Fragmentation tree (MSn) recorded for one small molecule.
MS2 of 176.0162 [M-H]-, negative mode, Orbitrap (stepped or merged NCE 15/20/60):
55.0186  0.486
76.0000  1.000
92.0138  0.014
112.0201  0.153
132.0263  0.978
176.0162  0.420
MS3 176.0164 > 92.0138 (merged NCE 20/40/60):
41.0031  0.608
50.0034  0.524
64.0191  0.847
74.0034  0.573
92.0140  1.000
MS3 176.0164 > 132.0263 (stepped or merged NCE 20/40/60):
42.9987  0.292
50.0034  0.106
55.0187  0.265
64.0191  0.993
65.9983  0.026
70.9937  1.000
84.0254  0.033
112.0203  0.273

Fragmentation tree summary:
C6H4F2NO3- -(CH2F2O2)-> C5H2NO-
C6H4F2NO3- -(CO2)-> C5H4F2NO-
{"formula": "C6H5F2NO3", "smiles": "O=C(O)Cc1coc(C(F)F)n1"}
